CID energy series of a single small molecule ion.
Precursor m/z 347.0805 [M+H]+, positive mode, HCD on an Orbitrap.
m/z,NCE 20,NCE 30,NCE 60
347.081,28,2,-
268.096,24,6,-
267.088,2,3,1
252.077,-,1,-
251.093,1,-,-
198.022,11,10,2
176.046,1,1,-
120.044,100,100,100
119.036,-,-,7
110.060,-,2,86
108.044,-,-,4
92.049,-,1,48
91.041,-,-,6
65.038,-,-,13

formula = C15H14N4O4S
smiles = Cc1noc2ncc(NC(=O)c3cccc(NS(C)(=O)=O)c3)cc12
